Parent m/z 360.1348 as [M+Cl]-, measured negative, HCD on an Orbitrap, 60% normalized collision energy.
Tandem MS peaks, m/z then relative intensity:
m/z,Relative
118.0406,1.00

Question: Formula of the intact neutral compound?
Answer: C16H19N7O
Question: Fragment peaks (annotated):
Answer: 118.0406 C6H4N3-
Question: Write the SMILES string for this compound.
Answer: CCn1cc(NC(=O)N2CCN(c3ccc(C#N)cn3)CC2)cn1
Question: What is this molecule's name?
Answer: 4-(5-cyanopyridin-2-yl)-N-(1-ethyl-1H-pyrazol-4-yl)piperazine-1-carboxamide
